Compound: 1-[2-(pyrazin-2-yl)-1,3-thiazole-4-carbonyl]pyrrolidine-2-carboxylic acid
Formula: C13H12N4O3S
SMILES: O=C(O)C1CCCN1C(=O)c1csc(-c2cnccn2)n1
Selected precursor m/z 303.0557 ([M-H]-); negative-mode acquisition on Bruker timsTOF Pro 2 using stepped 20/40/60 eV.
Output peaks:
+++ 30-100% | 154.033,259.066
++ 5-30% | 231.071,285.045,303.056
+ 0-5% | 83.967,107.061,149.005,179.028
